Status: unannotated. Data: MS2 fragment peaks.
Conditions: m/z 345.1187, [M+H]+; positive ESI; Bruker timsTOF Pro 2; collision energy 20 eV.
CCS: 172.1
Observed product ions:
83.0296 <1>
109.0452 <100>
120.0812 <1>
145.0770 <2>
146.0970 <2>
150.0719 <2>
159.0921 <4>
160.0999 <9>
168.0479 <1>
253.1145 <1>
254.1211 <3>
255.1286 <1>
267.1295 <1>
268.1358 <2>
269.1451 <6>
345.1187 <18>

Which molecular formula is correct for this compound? C17H17FN4OS
Substructures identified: benzene ring, aryl fluoride
Any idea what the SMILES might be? Cc1cccc(C)c1-n1nnnc1CS(=O)Cc1ccc(F)cc1
